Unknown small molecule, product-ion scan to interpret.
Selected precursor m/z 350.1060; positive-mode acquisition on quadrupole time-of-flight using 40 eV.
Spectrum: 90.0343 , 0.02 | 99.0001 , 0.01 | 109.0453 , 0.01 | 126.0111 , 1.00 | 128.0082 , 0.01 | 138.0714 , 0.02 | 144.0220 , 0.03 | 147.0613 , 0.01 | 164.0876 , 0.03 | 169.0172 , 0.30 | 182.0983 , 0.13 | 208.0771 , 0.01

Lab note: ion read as [M+H]+, so M = 350.1060 - 1.0073 = 349.0987 Da.
Taking C17H17ClFN3O2 from the 84 candidates at 10 ppm (-1.7 ppm error, RDBE 10).
Here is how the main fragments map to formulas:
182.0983 C10H13FNO+, loss of C7H5ClN2O
164.0876 C10H11FN+, loss of C7H7ClN2O2
126.0111 C6H5ClN+, loss of C11H13FN2O2
Which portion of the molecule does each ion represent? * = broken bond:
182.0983 *N1CCOC(c2cccc(F)c2)C1
126.0111 *Cc1ccc(Cl)cn1
The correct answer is N-[(5-chloropyridin-2-yl)methyl]-2-(3-fluorophenyl)morpholine-4-carboxamide, C17H17ClFN3O2, SMILES C1C(c2cccc(F)c2)OCCN1C(=O)NCc1ccc(Cl)cn1.
